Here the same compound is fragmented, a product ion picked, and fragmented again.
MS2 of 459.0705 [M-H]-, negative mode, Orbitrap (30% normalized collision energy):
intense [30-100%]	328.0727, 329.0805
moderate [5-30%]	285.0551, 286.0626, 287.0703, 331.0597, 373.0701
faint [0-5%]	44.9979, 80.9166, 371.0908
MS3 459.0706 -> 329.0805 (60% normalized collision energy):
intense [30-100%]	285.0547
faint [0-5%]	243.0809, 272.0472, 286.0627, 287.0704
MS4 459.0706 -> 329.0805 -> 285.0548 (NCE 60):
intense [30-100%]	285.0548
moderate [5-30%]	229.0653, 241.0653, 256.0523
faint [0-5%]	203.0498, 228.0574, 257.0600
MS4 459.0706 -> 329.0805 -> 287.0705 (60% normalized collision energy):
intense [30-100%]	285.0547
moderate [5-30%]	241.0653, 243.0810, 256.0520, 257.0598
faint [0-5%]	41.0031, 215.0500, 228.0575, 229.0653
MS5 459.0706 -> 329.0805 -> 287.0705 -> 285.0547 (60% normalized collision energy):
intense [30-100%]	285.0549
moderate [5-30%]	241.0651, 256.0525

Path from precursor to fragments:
C25H15O9- -(C4H2O5)-> C21H13O4- -(C2H4O)-> C19H9O3-
C25H15O9- -(C4H2O5)-> C21H13O4- -(C2H2O)-> C19H11O3- -(H2)-> C19H9O3-
Neutral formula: C25H16O9
Which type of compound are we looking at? Organoheterocyclic compounds > Benzopyrans > 1-benzopyrans
Proposed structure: CC(=O)Oc1ccc2c(c1)Oc1cc(OC(C)=O)ccc1C21OC(=O)c2ccc(C(=O)O)cc21
Compound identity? 6-Carboxyfluorescein diacetate
